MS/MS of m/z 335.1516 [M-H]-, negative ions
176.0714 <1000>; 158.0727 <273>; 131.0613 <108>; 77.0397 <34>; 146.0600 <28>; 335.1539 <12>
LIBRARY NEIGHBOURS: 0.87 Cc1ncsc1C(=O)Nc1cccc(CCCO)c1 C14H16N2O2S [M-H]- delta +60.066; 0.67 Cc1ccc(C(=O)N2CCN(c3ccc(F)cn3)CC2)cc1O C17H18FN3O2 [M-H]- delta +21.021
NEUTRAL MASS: 336.1586
CANDIDATE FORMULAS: C11H22ClFN8O (-0.1 ppm), C19H20N4O2 (+0.7 ppm), C11H24F4N4OS (-5.4 ppm), C15H26ClFN2O3 (-8.1 ppm), C15H16N10 (+8.7 ppm); 44 CHNOPSFCl formulas within 10 ppm
FORMULA: C19H20N4O2
PRECURSOR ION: C19H19N4O2-
FRAGMENTS: 176.0714 C10H10NO2-, 158.0727 C9H8N3-, 131.0613 C8H7N2-, 77.0397 C6H5-
SMILES: O=C(Nc1cnn(-c2ccccc2)c1)NC(CCO)c1ccccc1
INSTRUMENT: Bruker timsTOF Pro 2
COLLISION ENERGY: stepped 20/40/60 eV
CCS: 189.7
